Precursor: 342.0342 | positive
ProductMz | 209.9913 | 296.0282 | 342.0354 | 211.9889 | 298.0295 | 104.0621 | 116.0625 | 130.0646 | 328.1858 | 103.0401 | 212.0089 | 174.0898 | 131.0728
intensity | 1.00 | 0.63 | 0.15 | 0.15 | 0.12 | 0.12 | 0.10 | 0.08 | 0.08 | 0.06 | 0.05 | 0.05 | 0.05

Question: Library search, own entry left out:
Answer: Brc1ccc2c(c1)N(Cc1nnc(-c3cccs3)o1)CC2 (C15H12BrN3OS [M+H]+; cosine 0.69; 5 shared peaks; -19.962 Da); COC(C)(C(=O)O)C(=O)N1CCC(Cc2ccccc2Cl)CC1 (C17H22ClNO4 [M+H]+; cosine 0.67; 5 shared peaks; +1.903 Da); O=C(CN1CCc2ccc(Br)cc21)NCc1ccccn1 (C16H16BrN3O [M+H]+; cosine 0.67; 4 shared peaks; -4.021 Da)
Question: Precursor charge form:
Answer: [M+H]+
Question: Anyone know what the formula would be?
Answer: C14H16BrNO4
Question: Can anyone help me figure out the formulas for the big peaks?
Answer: 296.0282 C13H15BrNO2+; 209.9913 C9H9BrN+; 130.0646 C9H8N+; 116.0625 C9H8+; 104.0621 C8H8+
Question: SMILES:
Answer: COC(C)(C(=O)O)C(=O)N1CCc2c(Br)cccc2C1
Question: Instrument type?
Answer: Bruker timsTOF Pro 2
Question: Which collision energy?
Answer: 20/40/60 eV combined
Question: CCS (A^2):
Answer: 164.8
